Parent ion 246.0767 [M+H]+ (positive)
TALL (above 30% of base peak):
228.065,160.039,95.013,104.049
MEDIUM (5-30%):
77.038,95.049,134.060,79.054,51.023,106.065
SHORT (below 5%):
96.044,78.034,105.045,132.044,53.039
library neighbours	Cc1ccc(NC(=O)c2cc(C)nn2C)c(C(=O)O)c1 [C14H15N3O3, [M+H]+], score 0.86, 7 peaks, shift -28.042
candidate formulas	C6H17ClN3O3P (-0.7 ppm), C8H14F3NO2S (-1.3 ppm), C5H13ClFN5O3 (+1.3 ppm), C13H11NO4 (+2.5 ppm), C14H7N5 (-2.9 ppm); 8 CHNOPSFCl formulas within 5 ppm
formula	C13H11NO4
groups	carboxylic acid, amide, benzene ring, furan
name	2-(furan-2-amido)-3-methylbenzoic acid
smiles	Cc1cccc(C(=O)O)c1NC(=O)c1ccco1
instrument	Orbitrap ID-X, MSn scans merged into one pseudo-MS2
collision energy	NCE 15/20/40/60 merged
